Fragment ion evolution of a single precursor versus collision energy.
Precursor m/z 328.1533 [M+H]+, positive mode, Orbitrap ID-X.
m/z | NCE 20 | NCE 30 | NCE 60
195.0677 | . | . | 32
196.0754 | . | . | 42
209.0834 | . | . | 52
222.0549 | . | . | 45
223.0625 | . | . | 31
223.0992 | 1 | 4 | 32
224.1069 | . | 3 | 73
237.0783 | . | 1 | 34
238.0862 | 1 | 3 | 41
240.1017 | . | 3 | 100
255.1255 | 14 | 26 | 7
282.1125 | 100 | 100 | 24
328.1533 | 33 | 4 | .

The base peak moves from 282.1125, C17H16NO3+, at the lowest energy to 240.1017, C15H14NO2+, at the highest.
1. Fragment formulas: 282.1125 C17H16NO3+; 255.1255 C16H17NO2+; 240.1017 C15H14NO2+; 238.0862 C15H12NO2+; 237.0783 C15H11NO2+; 224.1069 C15H14NO+; 223.0992 C15H13NO+; 223.0625 C14H9NO2+
2. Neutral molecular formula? C19H21NO4
3. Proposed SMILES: CCOC(=O)c1c(C)n(CCO)c2c1cc(OC)c1ccccc12
